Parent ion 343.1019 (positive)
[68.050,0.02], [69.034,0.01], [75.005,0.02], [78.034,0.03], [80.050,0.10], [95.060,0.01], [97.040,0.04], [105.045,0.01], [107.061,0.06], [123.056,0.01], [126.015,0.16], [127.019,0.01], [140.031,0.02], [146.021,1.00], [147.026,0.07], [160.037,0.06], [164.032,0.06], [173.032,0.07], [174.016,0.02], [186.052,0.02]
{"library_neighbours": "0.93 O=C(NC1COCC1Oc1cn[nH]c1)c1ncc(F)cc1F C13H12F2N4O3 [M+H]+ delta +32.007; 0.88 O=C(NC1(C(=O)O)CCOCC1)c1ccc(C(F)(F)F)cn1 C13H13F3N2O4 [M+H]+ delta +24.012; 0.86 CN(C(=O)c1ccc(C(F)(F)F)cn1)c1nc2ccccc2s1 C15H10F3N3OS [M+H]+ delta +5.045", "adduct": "[M+H]+", "formula": "C14H13F3N4O3", "precursor_ion": "C14H14F3N4O3+", "smiles": "O=C(NC1COCC1Oc1cn[nH]c1)c1ccc(C(F)(F)F)cn1", "name": "N-[(3S,4S)-4-(1H-pyrazol-4-yloxy)oxolan-3-yl]-5-(trifluoromethyl)pyridine-2-carboxamide", "instrument": "Bruker timsTOF Pro 2", "collision_energy": "60 eV", "ccs": "174.7"}
